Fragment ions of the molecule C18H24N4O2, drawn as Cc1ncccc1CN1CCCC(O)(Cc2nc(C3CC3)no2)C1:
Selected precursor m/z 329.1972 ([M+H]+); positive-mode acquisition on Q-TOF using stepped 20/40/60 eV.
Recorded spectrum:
m/z (Th) = 106.0661 329.1977 108.0817 224.1404 77.0396 79.0554 93.0582 311.1879 222.1248 206.1303 201.1395 96.0818 78.0367 205.1342
intensity = 1.00 0.96 0.54 0.20 0.09 0.09 0.08 0.08 0.08 0.08 0.07 0.07 0.04 0.03
ion = [C7H8N+] [C18H25N4O2+] [C7H10N+] [C11H18N3O2+] [C6H5+] [C6H7+] [C6H7N+] [C18H23N4O+] [C11H16N3O2+] [C11H16N3O+] [C13H17N2+] [C6H10N+] - [C12H17N2O+]
